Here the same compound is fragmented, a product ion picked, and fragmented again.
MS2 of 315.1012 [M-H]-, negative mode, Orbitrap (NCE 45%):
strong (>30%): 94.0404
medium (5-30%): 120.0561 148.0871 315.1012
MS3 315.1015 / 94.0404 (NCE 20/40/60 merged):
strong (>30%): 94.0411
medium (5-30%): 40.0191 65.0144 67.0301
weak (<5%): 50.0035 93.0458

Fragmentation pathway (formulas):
C16H16ClN4O-, minus C12H12ClNO gives C4H4N3-
formula	C16H17ClN4O
smiles	O=C(c1ccccc1Cl)N1CCC(Nc2ccncn2)CC1
